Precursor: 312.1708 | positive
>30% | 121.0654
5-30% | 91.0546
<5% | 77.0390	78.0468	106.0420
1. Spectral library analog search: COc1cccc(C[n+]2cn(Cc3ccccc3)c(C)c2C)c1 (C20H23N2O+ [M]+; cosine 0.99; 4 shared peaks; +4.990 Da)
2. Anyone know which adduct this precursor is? [M+H]+
3. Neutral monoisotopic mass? 311.1634
4. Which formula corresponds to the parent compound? C18H21N3O2
5. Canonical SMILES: COc1ccc(Cn2nccc2NC(=O)CC2C=CCC2)cc1
6. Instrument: Bruker timsTOF Pro 2
7. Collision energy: stepped 20/40/60 eV
8. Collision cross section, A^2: 258.9
